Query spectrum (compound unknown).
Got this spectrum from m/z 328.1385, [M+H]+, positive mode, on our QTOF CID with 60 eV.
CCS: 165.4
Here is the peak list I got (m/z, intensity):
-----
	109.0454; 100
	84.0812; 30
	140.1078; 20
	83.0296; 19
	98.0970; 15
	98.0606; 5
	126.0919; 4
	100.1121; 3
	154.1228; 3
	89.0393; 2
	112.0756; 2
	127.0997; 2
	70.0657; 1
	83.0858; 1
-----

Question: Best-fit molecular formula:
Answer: C16H22FNO3S
Question: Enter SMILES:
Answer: CC1CCN(C(=O)C(C)S(=O)(=O)Cc2cccc(F)c2)CC1
Question: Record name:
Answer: 2-[(3-fluorophenyl)methanesulfonyl]-1-(4-methylpiperidin-1-yl)propan-1-one
